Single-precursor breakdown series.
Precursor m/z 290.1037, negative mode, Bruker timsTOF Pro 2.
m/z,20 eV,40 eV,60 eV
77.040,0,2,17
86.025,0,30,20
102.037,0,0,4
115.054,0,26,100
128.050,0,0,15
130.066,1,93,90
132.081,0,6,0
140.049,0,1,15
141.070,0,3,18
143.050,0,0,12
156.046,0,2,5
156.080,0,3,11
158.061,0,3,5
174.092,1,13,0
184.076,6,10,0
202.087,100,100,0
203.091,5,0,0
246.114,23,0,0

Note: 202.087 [C12H12NO2-] is the top peak at low CE, replaced by 115.054 [C9H7-] once the energy is high.
1. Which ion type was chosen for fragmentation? [M-H]-
2. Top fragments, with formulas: 246.114 C14H16NO3-; 202.087 C12H12NO2-; 174.092 C11H12NO-; 143.050 C10H7O-; 140.049 C10H6N-; 130.066 C9H8N-; 128.050 C9H6N-; 115.054 C9H7-
3. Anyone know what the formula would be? C15H17NO5
4. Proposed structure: O=C(NC1(C(=O)O)CCc2ccccc21)C1COCCO1
5. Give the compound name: 1-(1,4-dioxane-2-amido)-2,3-dihydro-1H-indene-1-carboxylic acid
